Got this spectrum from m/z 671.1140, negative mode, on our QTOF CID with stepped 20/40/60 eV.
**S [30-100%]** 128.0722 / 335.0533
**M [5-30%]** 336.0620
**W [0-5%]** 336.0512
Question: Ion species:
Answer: [2M-H]-
Question: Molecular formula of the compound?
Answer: C15H16N2O3S2
Question: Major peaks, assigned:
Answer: 128.0722 C6H10NO2-
Question: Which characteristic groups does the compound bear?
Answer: carboxylic acid, amide, piperidine, thiophene, thiazole
Question: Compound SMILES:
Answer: O=C(O)C1CCCN(C(=O)Cc2csc(-c3cccs3)n2)C1
